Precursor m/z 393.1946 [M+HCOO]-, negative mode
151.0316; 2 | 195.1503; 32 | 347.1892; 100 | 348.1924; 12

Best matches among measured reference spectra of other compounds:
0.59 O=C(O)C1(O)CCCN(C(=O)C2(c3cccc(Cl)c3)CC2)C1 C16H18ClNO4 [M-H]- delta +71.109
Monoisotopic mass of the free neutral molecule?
348.1962
Empirical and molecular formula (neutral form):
C18H25FN4O2
Annotate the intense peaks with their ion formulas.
347.1892 C18H24FN4O2-; 195.1503 C11H19N2O-
So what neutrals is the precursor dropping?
CH2O2 (formic acid from the adduct) to 347.1892
Can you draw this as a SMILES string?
O=C(NCc1ccc(F)cn1)N1CCN(C(=O)C2CCCCC2)CC1
Which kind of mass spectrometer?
Bruker timsTOF Pro 2
Collision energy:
20 eV
Collision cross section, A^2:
201.1
